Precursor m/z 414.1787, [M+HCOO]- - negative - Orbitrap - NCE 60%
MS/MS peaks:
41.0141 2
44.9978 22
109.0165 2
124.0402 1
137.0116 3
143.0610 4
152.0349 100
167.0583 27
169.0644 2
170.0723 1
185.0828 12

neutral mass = 369.1801
precursor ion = C20H24N5O5-
fragments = 185.0828 C10H9N4-; 143.0610 C9H7N2-
formula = C19H23N5O3
rdbe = 11
class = Diazanaphthalenes / Benzodiazines
groups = methoxy; aniline nitrogen; benzene ring; pyrimidine
name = trimetrexate
smiles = COc1cc(NCc2ccc3nc(N)nc(N)c3c2C)cc(OC)c1OC
